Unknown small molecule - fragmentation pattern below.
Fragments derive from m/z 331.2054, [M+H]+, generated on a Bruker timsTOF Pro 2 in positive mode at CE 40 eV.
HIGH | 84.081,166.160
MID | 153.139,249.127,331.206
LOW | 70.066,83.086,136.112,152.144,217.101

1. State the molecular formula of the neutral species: C16H30N2O3S
2. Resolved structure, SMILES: COCC1(S(=O)(=O)NCC2CCCN2C2CCCCC2)CC1
3. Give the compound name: N-[(1-cyclohexylpyrrolidin-2-yl)methyl]-1-(methoxymethyl)cyclopropane-1-sulfonamide
